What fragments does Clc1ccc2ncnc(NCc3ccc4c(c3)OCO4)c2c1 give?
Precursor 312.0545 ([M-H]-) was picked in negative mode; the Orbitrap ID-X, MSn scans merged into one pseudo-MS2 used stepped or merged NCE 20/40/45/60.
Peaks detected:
strong (>30%): 178.0174 [C8H5ClN3-] 312.0531 [C16H11ClN3O2-]
medium (5-30%): 93.0343 [C6H5O-] 140.0252 [C8H2N3-] 176.0017 [C8H3ClN3-]
weak (<5%): 118.0295 [C7H4NO-] 121.0289 [C7H5O2-]
